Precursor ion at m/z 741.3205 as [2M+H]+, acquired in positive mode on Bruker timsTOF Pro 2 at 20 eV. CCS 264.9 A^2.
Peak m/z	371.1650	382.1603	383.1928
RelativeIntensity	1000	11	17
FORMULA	C17H26N2O5S
